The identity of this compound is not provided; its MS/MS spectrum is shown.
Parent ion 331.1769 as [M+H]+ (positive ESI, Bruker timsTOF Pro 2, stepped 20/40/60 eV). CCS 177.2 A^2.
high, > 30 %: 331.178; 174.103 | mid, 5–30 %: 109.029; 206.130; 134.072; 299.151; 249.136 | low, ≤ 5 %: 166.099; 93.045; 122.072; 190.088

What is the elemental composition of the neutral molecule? C17H22N4O3
Compound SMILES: COC1CC(CNC(=O)c2occc2C)N(c2cc(C)ncn2)C1
Compound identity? N-{[(2S,4S)-4-methoxy-1-(6-methylpyrimidin-4-yl)pyrrolidin-2-yl]methyl}-3-methylfuran-2-carboxamide
